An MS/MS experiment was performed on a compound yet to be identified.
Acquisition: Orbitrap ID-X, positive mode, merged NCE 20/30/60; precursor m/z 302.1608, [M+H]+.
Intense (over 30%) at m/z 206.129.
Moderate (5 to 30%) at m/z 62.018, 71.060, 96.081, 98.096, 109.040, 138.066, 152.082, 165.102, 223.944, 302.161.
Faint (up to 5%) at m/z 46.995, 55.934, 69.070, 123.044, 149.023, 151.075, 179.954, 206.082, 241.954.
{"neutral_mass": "301.1539", "precursor_ion": "C15H20N5O2+", "fragments": "206.129 C11H16N3O+; 152.082 C7H10N3O+; 138.066 C6H8N3O+; 109.040 C5H5N2O+; 98.096 C6H12N+", "formula": "C15H19N5O2", "rdbe": "9", "groups": "aniline nitrogen, piperidine, pyrimidine", "smiles": "Cn1cnc(N2CCC(COc3cnccn3)CC2)cc1=O"}
